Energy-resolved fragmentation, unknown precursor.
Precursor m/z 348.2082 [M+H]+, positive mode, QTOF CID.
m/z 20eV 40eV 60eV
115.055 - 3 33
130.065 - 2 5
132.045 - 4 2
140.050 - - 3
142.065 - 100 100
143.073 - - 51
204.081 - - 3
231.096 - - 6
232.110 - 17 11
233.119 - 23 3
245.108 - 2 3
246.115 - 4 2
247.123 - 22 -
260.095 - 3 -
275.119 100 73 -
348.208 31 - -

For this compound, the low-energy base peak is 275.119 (C18H15N2O+) and the high-energy base peak is 142.065 (C10H8N+).
Question: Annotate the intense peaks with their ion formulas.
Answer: 275.119 C18H15N2O+; 247.123 C17H15N2+; 143.073 C10H9N+; 142.065 C10H8N+
Question: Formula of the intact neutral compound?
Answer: C22H25N3O
Question: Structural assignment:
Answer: Cc1ccc(NCc2cnc3ccccc3c2)cc1C(=O)N(C)C(C)C
